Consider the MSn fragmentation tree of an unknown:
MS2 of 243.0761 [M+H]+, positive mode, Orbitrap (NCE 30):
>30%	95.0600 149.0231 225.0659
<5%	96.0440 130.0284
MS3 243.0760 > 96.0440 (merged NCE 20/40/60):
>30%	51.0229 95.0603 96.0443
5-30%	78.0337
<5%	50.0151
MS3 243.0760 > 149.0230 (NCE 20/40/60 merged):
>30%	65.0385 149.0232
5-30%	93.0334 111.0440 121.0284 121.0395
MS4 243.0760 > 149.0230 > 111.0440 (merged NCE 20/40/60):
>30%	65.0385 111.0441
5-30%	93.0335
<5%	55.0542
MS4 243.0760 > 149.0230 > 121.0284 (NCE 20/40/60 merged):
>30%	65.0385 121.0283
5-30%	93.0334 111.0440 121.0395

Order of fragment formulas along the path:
C13H11N2O3+ -(C5H6N2)-> C8H5O3+ -(CO)-> C7H5O2+
{"formula": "C13H10N2O3", "smiles": "O=C(O)c1ccccc1C(=O)Nc1ccccn1"}
